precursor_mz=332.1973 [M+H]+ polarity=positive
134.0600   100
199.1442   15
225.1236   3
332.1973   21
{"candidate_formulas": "C18H25N3O3 (+1.3 ppm), C15H26FN3O4 (-2.1 ppm), C17H30ClNO3 (-4.2 ppm), C12H26N7O2P (+4.4 ppm); 13 CHNOPSFCl formulas within 5 ppm", "formula": "C18H25N3O3", "precursor_ion": "C18H26N3O3+", "fragments": "225.1236 C11H17N2O3+, 199.1442 C10H19N2O2+, 134.0600 C8H8NO+", "smiles": "c1(C(=O)N2CCC(C(=O)N3CCOCC3)CC2)ccccc1NC", "instrument": "Orbitrap ID-X", "collision_energy": "NCE 20%"}
